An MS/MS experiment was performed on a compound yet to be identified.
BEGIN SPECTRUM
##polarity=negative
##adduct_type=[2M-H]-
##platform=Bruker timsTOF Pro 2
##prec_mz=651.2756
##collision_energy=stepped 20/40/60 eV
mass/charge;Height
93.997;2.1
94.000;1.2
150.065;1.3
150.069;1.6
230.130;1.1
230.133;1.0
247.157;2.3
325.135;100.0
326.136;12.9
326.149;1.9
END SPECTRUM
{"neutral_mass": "326.1413", "precursor_ion": "C28H43N8O6S2-", "formula": "C14H22N4O3S", "rdbe": "6", "groups": "amide; sulfonamide; piperidine; pyrazole", "smiles": "CS(=O)(=O)NCC1CCN(C(=O)c2n[nH]c3c2CCC3)CC1"}
